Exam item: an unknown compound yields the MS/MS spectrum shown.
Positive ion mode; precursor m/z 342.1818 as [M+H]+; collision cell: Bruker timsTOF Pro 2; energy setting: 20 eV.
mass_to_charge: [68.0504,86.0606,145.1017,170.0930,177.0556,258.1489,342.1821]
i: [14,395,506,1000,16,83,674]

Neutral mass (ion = [M+H]+): 342.1818 - 1.0073 = 341.1745 Da.
Of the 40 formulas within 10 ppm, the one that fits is C19H23N3O3 (+1.7 ppm, RDBE 10).
Peak-by-peak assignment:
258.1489 C16H20NO2+, loss of C3H4N2O
170.0930 C7H12N3O2+, loss of C12H12O
145.1017 C11H13+, loss of C8H11N3O3
86.0606 C4H8NO+, loss of C15H16N2O2
Pieces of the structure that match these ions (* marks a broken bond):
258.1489 *C1CC(O)CN1C(=O)Cc1ccc2c(c1)CCCC2
170.0930 *N1CC(O)CC1c1nc(C)no1
145.1017 *Cc1ccc2c(c1)CCCC2
86.0606 *C1CC(O)CN1*
Assigned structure C1C(O)CC(c2nc(C)no2)N1C(=O)Cc1ccc2c(c1)CCCC2; molecular formula C19H23N3O3.
